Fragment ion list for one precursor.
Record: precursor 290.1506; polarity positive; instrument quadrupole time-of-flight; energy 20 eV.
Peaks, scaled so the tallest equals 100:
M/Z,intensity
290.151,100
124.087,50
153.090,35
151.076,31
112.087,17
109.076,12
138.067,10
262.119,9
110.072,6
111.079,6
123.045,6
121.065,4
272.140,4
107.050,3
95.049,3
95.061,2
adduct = [M+H]+
formula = C15H19N3O3
groups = amide; benzene ring; pyrazole
smiles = CCOc1ccccc1OCC(=O)Nc1c(C)n[nH]c1C
